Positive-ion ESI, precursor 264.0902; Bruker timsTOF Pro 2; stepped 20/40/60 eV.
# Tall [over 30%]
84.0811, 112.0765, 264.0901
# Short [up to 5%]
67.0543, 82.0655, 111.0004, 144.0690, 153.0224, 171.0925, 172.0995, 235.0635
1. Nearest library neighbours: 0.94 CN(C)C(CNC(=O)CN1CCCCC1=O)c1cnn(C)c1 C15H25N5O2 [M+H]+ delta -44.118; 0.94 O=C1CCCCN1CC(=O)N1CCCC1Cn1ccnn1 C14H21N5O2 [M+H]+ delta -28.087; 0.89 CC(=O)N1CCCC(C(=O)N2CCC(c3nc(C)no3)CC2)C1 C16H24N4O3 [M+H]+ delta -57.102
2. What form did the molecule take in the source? [M+H]+
3. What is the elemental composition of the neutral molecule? C13H14ClN3O
4. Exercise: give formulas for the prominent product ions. 84.0811 C5H10N+; 82.0655 C5H8N+
5. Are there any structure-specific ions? 84.0811 = tetrahydropyridinium (piperidine type)
6. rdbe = 8
7. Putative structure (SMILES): Clc1ccc(-c2noc(C3CCCNC3)n2)cc1
